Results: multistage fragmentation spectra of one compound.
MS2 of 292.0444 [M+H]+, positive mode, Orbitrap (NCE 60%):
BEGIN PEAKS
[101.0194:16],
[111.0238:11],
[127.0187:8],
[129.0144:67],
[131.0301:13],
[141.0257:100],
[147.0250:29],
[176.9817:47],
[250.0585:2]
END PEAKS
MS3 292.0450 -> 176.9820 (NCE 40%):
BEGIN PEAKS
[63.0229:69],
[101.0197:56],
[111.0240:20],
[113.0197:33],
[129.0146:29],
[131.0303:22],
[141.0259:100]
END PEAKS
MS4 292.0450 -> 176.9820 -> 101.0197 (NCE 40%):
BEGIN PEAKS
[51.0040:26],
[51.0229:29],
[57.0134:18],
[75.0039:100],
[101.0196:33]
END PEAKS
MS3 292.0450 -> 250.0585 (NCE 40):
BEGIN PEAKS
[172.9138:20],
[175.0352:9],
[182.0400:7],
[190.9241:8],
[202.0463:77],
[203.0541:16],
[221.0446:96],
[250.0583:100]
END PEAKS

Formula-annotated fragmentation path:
C11H12F2NO4S+ -(C5H9NO2)-> C6H3F2O2S+
What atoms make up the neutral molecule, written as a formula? C11H11F2NO4S
Enter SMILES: O=C(O)C1CCCN1S(=O)(=O)c1c(F)cccc1F
Identify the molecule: (2R)-1-(2,6-difluorobenzenesulfonyl)pyrrolidine-2-carboxylic acid
